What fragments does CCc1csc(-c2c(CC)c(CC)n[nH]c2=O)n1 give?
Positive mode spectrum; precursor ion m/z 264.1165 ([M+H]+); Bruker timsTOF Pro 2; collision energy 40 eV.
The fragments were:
n|m/z|Rel. Int.|Annotation
1|149.0310|12|
2|151.0458|5|
3|154.0329|4|
4|164.0538|100|
5|166.0666|9|
6|176.0413|5|
7|177.0497|20|
8|178.0985|28|
9|203.0289|4|C10H7N2OS+
10|220.0547|21|C10H10N3OS+
11|221.0652|5|
12|231.0597|5|C12H11N2OS+
13|234.0709|7|C11H12N3OS+
14|248.0865|20|C12H14N3OS+
15|264.1173|34|C13H18N3OS+
